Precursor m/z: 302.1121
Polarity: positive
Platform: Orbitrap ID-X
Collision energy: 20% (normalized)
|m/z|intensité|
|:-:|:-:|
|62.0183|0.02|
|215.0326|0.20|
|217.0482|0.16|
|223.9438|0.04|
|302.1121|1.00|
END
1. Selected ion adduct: [M+H]+
2. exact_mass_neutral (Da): 301.1049
3. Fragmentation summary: 217.0482 C13H10FS+, 215.0326 C13H8FS+
4. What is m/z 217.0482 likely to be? C13H10FS+
5. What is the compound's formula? C16H16FN3S
6. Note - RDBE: 10
7. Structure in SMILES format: Fc1ccc(Sc2ccccc2CNC2=NCCN2)cc1
